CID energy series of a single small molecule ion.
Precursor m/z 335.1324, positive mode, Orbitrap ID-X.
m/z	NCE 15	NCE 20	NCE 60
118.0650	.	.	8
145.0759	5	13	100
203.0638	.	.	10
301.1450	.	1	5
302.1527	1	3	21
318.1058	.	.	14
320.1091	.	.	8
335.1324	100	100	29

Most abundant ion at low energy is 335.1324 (C19H19N4S+); at high energy it is 145.0759 (C9H9N2+).
{"adduct": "[M+H]+", "formula": "C19H18N4S", "smiles": "Cc1ccc2nc(CSc3nc4c(cc3C#N)CCCC4)[nH]c2c1", "name": "2-{[(5-methyl-1H-benzimidazol-2-yl)methyl]sulfanyl}-5,6,7,8-tetrahydro-3-quinolinecarbonitrile"}
